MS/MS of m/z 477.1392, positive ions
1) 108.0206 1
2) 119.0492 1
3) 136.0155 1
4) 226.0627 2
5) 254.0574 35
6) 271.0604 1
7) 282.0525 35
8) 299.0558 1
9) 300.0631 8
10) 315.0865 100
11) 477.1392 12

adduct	[M+H]+
formula	C23H24O11
fragments	315.0865 C17H15O6+; 300.0631 C16H12O6+; 282.0525 C16H10O5+; 254.0574 C15H10O4+
class	Phenylpropanoids and polyketides > Flavonoids > Flavonoid glycosides
name	Cirsimarin
smiles	COc1cc2oc(-c3ccc(OC4OC(CO)C(O)C(O)C4O)cc3)cc(=O)c2c(O)c1OC
reported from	Microtea debilis, Cirsium rhinoceros, Cirsium maritimum, Cirsium japonicum
instrument	Orbitrap ID-X
collision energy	merged NCE 20/30/60
